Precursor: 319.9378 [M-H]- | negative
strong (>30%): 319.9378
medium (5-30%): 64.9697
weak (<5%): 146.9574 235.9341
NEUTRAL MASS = 320.9452
FORMULA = C11H9Cl2NO2S2
PRECURSOR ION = C11H8Cl2NO2S2-
SMILES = O=S(=O)(NCc1ccc(Cl)cc1Cl)c1cccs1
INSTRUMENT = Orbitrap ID-X
COLLISION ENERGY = NCE 20%
